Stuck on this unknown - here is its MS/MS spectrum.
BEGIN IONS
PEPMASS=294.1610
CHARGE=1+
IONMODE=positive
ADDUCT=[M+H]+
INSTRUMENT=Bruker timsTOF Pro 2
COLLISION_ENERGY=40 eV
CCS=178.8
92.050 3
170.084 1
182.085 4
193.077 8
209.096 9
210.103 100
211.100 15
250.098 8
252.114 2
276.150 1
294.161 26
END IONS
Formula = C18H19N3O
Name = N-[3-(1H-1,3-benzodiazol-2-yl)phenyl]-3-methylbutanamide
Smiles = CC(C)CC(=O)Nc1cccc(-c2nc3ccccc3[nH]2)c1
